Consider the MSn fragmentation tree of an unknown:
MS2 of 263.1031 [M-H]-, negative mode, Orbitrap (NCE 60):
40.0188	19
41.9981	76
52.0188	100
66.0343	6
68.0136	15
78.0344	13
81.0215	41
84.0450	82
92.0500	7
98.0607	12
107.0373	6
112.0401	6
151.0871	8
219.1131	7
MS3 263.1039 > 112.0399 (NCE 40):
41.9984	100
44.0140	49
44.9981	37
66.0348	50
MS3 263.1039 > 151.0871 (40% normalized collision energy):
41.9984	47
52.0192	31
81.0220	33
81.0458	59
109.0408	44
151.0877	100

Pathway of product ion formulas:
C13H15N2O4- -(C8H9NO2)-> C5H6NO2-
C13H15N2O4- -(C5H4O3)-> C8H11N2O-
Question: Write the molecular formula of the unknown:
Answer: C13H16N2O4
Question: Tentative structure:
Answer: C1CCC(c2ocnc2C(=O)O)CN1C(=O)C1CC1
